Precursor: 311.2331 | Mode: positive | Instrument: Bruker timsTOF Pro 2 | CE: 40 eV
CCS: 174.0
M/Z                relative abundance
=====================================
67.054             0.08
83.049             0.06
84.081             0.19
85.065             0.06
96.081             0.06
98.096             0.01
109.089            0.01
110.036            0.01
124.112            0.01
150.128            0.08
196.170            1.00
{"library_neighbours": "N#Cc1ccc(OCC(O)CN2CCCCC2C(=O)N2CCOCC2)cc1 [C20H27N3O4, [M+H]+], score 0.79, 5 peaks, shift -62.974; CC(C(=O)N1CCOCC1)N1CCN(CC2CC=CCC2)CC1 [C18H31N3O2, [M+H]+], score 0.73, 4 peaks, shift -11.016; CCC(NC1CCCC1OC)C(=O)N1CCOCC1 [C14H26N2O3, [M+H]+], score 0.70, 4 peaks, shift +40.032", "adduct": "[M+H]+", "candidate_formulas": "C17H30N2O3 (+0.6 ppm), C14H31FN2O4 (-3.1 ppm), C10H27FN8O2 (+5.6 ppm), C17H30F4 (-8.2 ppm); 12 CHNOPSFCl formulas within 10 ppm", "formula": "C17H30N2O3", "fragments": "196.170 C12H22NO+, 84.081 C5H10N+, 67.054 C5H7+", "diagnostic_ions": "84.081 = tetrahydropyridinium (piperidine type)", "smiles": "CCOC1CC(CN2CCCCC2C(=O)N2CCOCC2)C1"}
